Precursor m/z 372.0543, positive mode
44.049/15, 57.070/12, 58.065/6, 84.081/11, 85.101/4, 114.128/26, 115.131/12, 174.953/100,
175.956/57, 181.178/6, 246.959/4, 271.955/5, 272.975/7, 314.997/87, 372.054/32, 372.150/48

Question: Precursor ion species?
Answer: [M+H]+
Question: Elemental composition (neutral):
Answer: C15H16Cl3N5
Question: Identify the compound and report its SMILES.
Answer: CN1CCN(c2ncc(-c3cc(Cl)cc(Cl)c3Cl)c(N)n2)CC1
Question: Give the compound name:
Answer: Sipatrigine
Question: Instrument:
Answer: Orbitrap ID-X
Question: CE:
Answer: merged NCE 20/45/60
